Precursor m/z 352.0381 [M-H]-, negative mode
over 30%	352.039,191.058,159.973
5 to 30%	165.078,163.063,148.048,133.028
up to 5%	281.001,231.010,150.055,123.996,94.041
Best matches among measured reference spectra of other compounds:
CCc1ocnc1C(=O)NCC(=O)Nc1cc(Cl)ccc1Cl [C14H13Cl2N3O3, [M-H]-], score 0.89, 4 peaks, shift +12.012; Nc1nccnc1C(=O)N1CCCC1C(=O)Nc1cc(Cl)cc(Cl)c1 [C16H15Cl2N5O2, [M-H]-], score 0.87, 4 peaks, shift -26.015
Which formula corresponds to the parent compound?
C14H13Cl2N5O2
Which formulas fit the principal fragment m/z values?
191.058 C8H7N4O2-, 165.078 C7H9N4O-, 159.973 C6H4Cl2N-
Predicted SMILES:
CN(CC(=O)Nc1ccc(Cl)c(Cl)c1)C(=O)c1nccnc1N
Q: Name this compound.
2-[1-(3-aminopyrazin-2-yl)-N-methylformamido]-N-(3,4-dichlorophenyl)acetamide
MS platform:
Bruker timsTOF Pro 2
Energy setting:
20/40/60 eV combined
